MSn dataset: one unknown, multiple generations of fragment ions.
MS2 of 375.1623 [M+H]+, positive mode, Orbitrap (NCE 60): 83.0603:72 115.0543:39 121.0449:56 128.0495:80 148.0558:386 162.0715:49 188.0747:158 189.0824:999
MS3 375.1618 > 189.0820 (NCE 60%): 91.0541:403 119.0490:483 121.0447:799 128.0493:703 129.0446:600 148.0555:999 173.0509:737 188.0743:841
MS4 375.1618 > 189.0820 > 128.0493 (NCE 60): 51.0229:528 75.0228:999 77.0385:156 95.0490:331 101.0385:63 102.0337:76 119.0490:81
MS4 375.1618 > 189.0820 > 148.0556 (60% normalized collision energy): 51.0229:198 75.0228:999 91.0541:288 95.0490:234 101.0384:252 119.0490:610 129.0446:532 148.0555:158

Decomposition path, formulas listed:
C22H20FN4O+ -(C11H10N2O)-> C11H10FN2+ -(C2H4FN)-> C9H6N+
C22H20FN4O+ -(C11H10N2O)-> C11H10FN2+ -(C2H3N)-> C9H7FN+
Elemental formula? C22H19FN4O. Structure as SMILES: Cn1ccnc1C(NC(=O)C1CC1c1ccc(C#N)cc1)c1ccccc1F.
